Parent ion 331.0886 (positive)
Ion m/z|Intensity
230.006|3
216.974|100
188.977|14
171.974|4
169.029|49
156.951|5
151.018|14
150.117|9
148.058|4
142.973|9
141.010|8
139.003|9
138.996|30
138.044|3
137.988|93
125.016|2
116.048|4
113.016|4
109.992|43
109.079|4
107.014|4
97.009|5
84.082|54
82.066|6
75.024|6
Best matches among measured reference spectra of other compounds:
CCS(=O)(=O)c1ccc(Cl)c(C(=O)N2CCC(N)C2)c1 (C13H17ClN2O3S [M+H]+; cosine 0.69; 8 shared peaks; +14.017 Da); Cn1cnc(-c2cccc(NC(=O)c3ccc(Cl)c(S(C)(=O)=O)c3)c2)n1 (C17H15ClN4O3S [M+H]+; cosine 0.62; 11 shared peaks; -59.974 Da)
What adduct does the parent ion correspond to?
[M+H]+
Neutral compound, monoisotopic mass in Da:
330.0805
Empirical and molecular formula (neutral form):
C14H19ClN2O3S
Give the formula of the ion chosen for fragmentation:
C14H20ClN2O3S+
Major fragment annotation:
216.974 C8H6ClO3S+, 188.977 C7H6ClO2S+, 156.951 C6H2ClOS+, 142.973 C6H4ClS+, 141.010 C7H6ClO+, 84.082 C5H10N+, 82.066 C5H8N+, 75.024 C6H3+
Annotated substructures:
amide, sulfone, secondary amine, benzene ring, piperidine, aryl chloride
Annotation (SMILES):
CN(C(=O)c1cc(S(C)(=O)=O)ccc1Cl)C1CCNCC1
Instrument:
Bruker timsTOF Pro 2
Energy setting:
60 eV
Collision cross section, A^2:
179.2
